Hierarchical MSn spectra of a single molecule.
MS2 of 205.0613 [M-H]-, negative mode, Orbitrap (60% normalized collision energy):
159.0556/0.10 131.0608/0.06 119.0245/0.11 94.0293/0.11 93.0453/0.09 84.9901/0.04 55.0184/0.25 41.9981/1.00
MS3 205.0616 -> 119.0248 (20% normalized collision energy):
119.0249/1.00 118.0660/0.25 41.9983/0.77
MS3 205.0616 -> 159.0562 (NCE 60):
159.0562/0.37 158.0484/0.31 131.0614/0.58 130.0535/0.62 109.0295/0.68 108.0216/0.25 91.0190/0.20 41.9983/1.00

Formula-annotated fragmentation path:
C10H9N2O3- -(C4H6O2)-> C6H3N2O-
C10H9N2O3- -(CH2O2)-> C9H7N2O-
FORMULA: C10H10N2O3
SMILES: CC1(C(=O)O)CC(=O)N=C2C=CC=CN21
